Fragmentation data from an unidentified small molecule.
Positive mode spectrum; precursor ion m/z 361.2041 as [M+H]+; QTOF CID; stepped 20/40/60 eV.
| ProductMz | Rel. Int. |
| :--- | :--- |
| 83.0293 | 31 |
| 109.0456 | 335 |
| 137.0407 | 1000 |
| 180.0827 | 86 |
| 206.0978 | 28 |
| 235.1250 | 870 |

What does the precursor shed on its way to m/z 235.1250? C6H10N2O
Molecular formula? C19H25FN4O2
RDB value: 9
What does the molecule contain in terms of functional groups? amide, tertiary amine, benzene ring, piperazine, aryl fluoride
Canonical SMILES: C1CN(Cc2nc(CC(C)C)no2)CCN1C(=O)c1ccc(C)c(F)c1
